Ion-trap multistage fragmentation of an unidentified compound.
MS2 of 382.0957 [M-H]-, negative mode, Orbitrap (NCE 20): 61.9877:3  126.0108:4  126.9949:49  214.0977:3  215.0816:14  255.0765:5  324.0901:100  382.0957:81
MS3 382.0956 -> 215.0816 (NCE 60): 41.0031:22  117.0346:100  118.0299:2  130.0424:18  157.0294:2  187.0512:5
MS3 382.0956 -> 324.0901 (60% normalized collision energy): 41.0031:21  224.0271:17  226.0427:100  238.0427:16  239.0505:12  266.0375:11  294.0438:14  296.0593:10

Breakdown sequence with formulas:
C20H17ClN3O3- -(C2H2O2)-> C18H15ClN3O-
- Molecular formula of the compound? C20H18ClN3O3
- SMILES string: CCOc1ccc(-c2cccc(NC(=O)COc3ccc(Cl)cc3)c2)nn1
